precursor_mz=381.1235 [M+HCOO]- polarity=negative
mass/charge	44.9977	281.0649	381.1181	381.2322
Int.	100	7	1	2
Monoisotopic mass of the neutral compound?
336.1256
So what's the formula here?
C15H20N4O3S
Any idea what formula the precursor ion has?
C16H21N4O5S-
Predicted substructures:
sulfone, secondary amine, benzene ring, piperidine
Identify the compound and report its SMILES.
CS(=O)(=O)c1cccc(OCc2cn(C3CCNCC3)nn2)c1
Which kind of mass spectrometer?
Orbitrap ID-X
Which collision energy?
NCE 15
